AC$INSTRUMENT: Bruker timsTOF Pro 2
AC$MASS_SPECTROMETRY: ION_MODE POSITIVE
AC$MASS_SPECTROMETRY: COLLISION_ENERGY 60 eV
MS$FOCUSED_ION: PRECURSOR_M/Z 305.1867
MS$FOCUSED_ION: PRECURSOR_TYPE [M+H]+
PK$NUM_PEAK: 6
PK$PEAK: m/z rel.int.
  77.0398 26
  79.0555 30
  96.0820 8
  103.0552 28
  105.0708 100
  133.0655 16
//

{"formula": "C17H24N2O3", "name": "2-[1-(2,5-dimethylbenzoyl)-3-hydroxypiperidin-3-yl]-N-methylacetamide", "smiles": "CNC(=O)CC1(O)CCCN(C(=O)c2cc(C)ccc2C)C1"}
